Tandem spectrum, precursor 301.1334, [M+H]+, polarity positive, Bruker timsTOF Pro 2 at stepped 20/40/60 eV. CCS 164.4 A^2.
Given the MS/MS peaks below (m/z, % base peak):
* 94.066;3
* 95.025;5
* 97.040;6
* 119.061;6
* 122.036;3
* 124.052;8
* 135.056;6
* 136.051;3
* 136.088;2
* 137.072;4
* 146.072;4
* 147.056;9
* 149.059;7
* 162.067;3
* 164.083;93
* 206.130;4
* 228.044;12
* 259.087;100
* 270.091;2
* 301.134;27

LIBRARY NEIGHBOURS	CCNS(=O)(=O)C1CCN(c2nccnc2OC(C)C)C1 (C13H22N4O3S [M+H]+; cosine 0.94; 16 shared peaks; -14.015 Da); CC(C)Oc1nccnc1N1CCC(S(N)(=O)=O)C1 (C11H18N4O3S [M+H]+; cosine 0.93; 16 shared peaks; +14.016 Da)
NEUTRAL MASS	300.1256
CANDIDATE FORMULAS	C12H20N4O3S (+1.7 ppm), C11H24O7S (+6.2 ppm), C14H18F2N2O3 (-8.1 ppm); 37 CHNOPSFCl formulas within 10 ppm
FORMULA	C12H20N4O3S
NAME	N-methyl-1-[3-(propan-2-yloxy)pyrazin-2-yl]pyrrolidine-3-sulfonamide
SMILES	CNS(=O)(=O)C1CCN(c2nccnc2OC(C)C)C1
